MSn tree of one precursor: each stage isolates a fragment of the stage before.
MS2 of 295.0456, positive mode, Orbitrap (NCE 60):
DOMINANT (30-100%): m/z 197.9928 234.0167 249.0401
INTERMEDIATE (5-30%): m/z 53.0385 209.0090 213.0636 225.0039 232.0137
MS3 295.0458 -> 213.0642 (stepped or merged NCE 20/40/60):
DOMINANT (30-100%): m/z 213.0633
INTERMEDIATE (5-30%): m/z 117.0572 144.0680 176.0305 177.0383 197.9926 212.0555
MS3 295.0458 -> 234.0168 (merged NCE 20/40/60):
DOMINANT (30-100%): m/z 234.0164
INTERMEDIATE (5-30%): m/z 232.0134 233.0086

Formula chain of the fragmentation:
C11H11ClF3N2O2+ -(CH3ClO2)-> C10H8F3N2+
C11H11ClF3N2O2+ -(C2H5O2)-> C9H6ClF3N2+
Question: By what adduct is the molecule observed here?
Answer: [M+H]+
Question: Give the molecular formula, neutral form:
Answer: C11H10ClF3N2O2
Question: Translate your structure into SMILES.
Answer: O=C(O)C1CCCN1c1ncc(C(F)(F)F)cc1Cl
